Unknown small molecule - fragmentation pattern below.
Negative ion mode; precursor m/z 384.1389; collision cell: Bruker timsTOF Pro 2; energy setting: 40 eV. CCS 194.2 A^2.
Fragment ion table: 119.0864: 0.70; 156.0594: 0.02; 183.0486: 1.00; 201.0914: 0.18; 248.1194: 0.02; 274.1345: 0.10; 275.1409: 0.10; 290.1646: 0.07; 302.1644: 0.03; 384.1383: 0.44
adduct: [M-H]-
neutral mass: 385.1460
precursor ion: C20H22N3O3S-
fragments: 183.0486 C9H11O2S-, 119.0864 C9H11-
formula: C20H23N3O3S
groups: aniline nitrogen, sulfonamide, benzene ring, imidazole
smiles: Cc1cc(C)c(S(=O)(=O)Nc2ccc3[nH]c(C4CCCO4)nc3c2)c(C)c1
